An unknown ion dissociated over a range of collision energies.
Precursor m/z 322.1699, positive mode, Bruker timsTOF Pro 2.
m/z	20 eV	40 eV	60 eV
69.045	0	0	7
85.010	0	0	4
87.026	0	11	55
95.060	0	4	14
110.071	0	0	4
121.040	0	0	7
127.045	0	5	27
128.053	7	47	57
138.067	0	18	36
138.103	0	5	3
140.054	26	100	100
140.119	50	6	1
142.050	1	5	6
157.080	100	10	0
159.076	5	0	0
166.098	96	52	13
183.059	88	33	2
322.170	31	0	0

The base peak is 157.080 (C7H13N2S+) when the collision energy is low and 140.054 (C7H10NS+) when it is high.
1. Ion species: [M+H]+
2. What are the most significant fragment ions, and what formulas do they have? 183.059 C8H11N2OS+; 166.098 C8H12N3O+; 157.080 C7H13N2S+; 140.119 C7H14N3+; 140.054 C7H10NS+; 138.067 C6H8N3O+; 128.053 C6H10NS+; 127.045 C6H9NS+
3. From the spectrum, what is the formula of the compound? C15H23N5OS
4. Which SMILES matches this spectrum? CCn1nc(C)c(NC(=O)NCCc2nc(C)c(C)s2)c1C
